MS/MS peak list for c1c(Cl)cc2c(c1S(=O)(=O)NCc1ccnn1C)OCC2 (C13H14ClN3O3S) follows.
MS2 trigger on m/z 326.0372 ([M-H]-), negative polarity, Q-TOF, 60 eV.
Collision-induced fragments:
S, over 30%: [81.045 [C4H5N2-] 153.012 [C8H6ClO-]]
M, 5 to 30%: [77.964 [NO2S-] 117.034 [C8H5O-] 164.999]
Ion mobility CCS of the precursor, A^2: 179.7
